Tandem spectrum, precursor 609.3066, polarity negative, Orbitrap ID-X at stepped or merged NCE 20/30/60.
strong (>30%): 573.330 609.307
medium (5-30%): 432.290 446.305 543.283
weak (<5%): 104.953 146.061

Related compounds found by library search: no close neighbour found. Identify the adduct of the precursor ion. [M+Cl]-. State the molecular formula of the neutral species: C33H45F3N2O3. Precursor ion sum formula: C33H45ClF3N2O3-. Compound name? CDDO-dhTFEA. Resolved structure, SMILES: CC1(C)CCC2(C(=O)NCC(F)(F)F)CCC3(C)C(C(=O)CC4C5(C)C=C(C#N)C(=O)C(C)(C)C5CCC43C)C2C1.
